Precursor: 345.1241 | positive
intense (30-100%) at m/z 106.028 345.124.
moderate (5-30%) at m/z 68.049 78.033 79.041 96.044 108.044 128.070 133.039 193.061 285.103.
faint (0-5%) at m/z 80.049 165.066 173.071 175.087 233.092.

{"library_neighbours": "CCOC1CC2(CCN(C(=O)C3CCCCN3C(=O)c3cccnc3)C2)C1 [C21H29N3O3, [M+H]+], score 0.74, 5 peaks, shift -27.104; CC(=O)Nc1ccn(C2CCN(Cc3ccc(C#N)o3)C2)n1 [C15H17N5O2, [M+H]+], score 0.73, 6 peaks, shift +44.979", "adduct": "[M+H]+", "formula": "C18H17FN2O4", "fragments": "193.061 C9H9N2O3+, 106.028 C6H4NO+, 78.033 C5H4N+", "smiles": "c1ncccc1C(=O)N1CC(Oc2ccccc2F)CC1C(=O)OC", "instrument": "Orbitrap ID-X", "collision_energy": "merged NCE 20/45/60"}
